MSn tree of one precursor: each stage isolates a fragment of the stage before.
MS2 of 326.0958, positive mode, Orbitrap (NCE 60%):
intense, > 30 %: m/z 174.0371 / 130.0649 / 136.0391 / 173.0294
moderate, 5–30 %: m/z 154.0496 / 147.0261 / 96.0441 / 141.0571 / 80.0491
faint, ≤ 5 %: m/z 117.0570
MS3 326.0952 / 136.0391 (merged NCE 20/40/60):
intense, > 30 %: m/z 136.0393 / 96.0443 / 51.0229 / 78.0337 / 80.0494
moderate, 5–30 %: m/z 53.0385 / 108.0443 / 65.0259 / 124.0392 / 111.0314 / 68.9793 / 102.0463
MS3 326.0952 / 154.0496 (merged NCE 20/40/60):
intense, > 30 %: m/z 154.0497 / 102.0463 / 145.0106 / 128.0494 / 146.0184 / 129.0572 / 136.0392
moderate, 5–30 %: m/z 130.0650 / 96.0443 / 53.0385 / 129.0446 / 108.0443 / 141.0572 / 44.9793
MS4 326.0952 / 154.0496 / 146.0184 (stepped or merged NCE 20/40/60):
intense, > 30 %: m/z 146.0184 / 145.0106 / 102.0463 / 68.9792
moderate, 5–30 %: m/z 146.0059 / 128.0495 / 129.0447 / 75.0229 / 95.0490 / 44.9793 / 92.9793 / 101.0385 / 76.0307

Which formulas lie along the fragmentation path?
C17H16N3O2S+, minus C10H10N2S gives C7H6NO2+
ADDUCT	[M+H]+
FORMULA	C17H15N3O2S
SMILES	c1ccnc(-c2ccsc2)c1CNC(=O)c1cccnc1OC
